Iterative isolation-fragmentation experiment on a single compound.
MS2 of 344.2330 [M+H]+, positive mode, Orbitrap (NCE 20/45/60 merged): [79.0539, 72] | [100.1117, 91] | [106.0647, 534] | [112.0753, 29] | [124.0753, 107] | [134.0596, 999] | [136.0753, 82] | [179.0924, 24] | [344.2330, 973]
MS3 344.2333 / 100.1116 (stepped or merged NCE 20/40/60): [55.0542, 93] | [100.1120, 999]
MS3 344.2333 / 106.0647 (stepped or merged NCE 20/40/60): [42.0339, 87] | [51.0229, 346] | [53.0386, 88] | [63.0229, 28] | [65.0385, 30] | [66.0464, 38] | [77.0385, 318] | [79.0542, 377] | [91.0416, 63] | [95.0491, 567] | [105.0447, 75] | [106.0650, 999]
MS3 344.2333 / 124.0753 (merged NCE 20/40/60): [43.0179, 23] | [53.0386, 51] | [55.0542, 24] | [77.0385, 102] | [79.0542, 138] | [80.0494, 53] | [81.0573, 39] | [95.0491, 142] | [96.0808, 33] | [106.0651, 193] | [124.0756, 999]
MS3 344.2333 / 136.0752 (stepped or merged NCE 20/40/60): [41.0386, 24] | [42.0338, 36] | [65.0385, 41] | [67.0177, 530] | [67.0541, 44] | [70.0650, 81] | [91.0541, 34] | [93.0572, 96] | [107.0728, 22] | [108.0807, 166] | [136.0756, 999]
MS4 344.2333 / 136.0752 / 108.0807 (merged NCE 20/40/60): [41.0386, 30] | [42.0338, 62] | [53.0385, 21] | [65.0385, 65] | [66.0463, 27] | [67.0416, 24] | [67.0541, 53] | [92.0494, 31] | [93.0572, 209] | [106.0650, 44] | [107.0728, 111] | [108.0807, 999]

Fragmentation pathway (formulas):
C20H30N3O2+, minus C14H16N2O2 gives C6H14N+
C20H30N3O2+, minus C13H22N2O2 gives C7H8N+
C20H30N3O2+, minus C13H20N2O gives C7H10NO+
C20H30N3O2+, minus C12H20N2O gives C8H10NO+, minus CO gives C7H10N+
FORMULA: C20H29N3O2
SMILES: Cc1ccc(C(=O)N2CCC(C(=O)N3CCC(C)CC3)CC2)c(C)n1
